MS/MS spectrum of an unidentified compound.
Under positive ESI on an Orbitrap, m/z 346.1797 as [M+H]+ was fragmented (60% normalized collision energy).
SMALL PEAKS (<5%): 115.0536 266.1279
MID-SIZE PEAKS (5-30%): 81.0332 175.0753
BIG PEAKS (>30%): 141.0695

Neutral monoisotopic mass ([M+H]+): 346.1797 - 1.0073 = 345.1724 Da
Within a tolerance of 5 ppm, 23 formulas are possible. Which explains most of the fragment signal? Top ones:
C23H23NO2 -1.3 ppm, 98%
C16H20FN7O +3.1 ppm, 93%
C16H23N7S -3.3 ppm, 95%
C20H24FNO3 -4.6 ppm, 98%
Both C23H23NO2 and C20H24FNO3 annotate the same product ions, yet the formula is C23H23NO2 (-1.3 ppm, RDBE 13).
Here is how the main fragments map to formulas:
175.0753 C11H11O2+, loss of C12H13N
141.0695 C11H9+, loss of C12H15NO2
Verdict: c1ccc2cccc(CN(C)C(=O)c3ccc4c(c3)CC(C)(C)O4)c2c1 (formula C23H23NO2).
